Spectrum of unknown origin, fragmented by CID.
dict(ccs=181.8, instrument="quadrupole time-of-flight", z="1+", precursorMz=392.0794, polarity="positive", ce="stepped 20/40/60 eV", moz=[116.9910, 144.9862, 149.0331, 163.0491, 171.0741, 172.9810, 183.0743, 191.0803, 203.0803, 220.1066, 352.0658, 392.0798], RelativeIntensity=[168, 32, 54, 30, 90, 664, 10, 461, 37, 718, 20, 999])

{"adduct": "[M+H]+", "neutral_mass": "391.0711", "precursor_ion": "C16H15ClF4N3O2+", "fragments": "172.9810 C7H3ClFO2+", "formula": "C16H14ClF4N3O2", "rdbe": "9", "groups": "amide, phenol, benzene ring, piperidine, imidazole, trifluoromethyl, aryl fluoride", "name": "2-chloro-4-fluoro-6-{3-[5-(trifluoromethyl)-1H-imidazol-2-yl]piperidine-1-carbonyl}phenol", "smiles": "O=C(c1cc(F)cc(Cl)c1O)N1CCCC(c2ncc(C(F)(F)F)[nH]2)C1"}
